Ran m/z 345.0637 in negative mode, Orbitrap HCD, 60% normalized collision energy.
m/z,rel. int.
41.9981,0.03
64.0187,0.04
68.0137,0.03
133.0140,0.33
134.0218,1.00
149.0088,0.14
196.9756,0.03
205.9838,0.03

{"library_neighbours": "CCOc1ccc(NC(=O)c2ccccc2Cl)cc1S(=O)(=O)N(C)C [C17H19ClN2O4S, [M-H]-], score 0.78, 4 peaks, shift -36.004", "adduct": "[M-H]-", "formula": "C13H13F3N4O2S", "groups": "sulfonamide; pyrimidine; trifluoromethyl", "smiles": "O=S(=O)(Nc1cnc(CC2CC2)nc1)c1c[nH]c(C(F)(F)F)c1"}
